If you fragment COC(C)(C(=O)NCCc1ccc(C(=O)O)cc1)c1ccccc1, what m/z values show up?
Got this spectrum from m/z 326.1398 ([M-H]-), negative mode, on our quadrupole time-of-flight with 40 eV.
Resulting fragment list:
BIG PEAKS [30-100%]: [131.0370, 146.0611]
MID-SIZE PEAKS [5-30%]: [119.0500]
SMALL PEAKS [0-5%]: [91.0567, 103.0560, 144.0481]
